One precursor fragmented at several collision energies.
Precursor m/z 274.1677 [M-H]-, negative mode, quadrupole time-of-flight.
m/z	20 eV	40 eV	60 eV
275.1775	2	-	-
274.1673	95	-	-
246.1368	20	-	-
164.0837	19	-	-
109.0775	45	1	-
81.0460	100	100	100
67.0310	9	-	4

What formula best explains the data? C14H21N5O. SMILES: C(NC(=O)c1cc(C)nn1CC)C(C)Cn1cccn1. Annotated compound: 1-ethyl-3-methyl-N-[2-methyl-3-(1H-pyrazol-1-yl)propyl]-1H-pyrazole-5-carboxamide.
